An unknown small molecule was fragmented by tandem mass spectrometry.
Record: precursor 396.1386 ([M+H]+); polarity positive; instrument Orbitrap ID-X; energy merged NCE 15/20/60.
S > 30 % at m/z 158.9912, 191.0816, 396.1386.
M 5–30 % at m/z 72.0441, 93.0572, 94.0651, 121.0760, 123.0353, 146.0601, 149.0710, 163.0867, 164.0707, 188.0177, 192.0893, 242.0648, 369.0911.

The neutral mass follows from [M+H]+ as 396.1386 - 1.0073 = 395.1313 Da.
69 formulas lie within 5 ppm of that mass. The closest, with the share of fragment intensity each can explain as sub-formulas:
C18H22FN3O4S -0.5 ppm, 92%
C11H22N7O7P -1.3 ppm, 92%
C11H22FN9O2S2 -2.2 ppm, 92%
C17H20F2N5O2P -2.4 ppm, 92%
Fragments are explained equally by C18H22FN3O4S and C11H22N7O7P; identified formula C18H22FN3O4S (-0.5 ppm, RDBE 9).
Main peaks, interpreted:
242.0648 C11H13FNO2S+, loss of C7H10N2O2
191.0816 C10H11N2O2+, loss of C8H12FNO2S
188.0177 C7H7FNO2S+, loss of C11H16N2O2
164.0707 C9H10NO2+, loss of C9H13FN2O2S
158.9912 C6H4FO2S+, loss of C12H19N3O2
146.0601 C9H8NO+, loss of C9H15FN2O3S
94.0651 C6H8N+, loss of C12H15FN2O4S
Substructure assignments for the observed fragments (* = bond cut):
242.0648 *C1CCN(S(=O)(=O)c2ccccc2F)CC1
191.0816 *C(=O)c1nc(C2CCN(*)CC2)oc1C
158.9912 *S(=O)(=O)c1ccccc1F
The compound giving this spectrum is 2-[1-(2-FLUOROBENZENESULFONYL)PIPERIDIN-4-YL]-N,N,5-TRIMETHYL-1,3-OXAZOLE-4-CARBOXAMIDE, C18H22FN3O4S, SMILES Cc1oc(C2CCN(S(=O)(=O)c3ccccc3F)CC2)nc1C(=O)N(C)C.
